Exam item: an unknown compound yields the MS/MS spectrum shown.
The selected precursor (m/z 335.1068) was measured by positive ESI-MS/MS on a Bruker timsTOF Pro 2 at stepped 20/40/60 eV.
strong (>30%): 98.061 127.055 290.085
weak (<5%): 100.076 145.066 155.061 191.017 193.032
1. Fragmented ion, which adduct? [M+H]+
2. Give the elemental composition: C16H18N2O4S
3. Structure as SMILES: c12ccccc1ccc(S(=O)(=O)N1CCOC(C)C1C(N)=O)c2
